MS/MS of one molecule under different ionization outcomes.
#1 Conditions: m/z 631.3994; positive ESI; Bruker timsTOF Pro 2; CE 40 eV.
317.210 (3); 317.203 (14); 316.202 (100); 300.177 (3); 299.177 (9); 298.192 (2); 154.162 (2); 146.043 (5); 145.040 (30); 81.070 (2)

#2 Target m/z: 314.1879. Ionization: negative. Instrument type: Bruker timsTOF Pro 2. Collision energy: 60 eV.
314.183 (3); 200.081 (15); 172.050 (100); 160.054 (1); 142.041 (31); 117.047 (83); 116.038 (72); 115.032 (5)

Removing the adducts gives 315.1961 from 631.3994 as [2M+H]+; 315.1952 from 314.1879 as [M-H]-.
What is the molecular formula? C18H25N3O2. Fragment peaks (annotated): from the [M-H]- precursor, 142.041 C8H4N3-, 117.047 C7H5N2-, 116.038 C7H4N2-, 115.032 C7H3N2-. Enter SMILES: n1c[nH]c2ccc(C(=O)NCC(CO)CC3CCCCC3)cc12.
